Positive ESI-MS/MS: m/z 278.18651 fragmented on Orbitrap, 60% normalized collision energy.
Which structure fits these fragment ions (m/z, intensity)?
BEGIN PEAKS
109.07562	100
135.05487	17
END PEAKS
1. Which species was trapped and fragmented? [M+H]+
2. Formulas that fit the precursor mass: C15H23N3O2 (+0.7 ppm), C8H23N9S (-1.7 ppm), C12H24FN3O3 (-3.4 ppm), C10H24ClN7 (+3.8 ppm)
3. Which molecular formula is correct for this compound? C15H23N3O2
4. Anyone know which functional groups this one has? urea; pyridine
5. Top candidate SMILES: Cc1cc(NC(=O)NC2CC(C)(C)OC2(C)C)ccn1
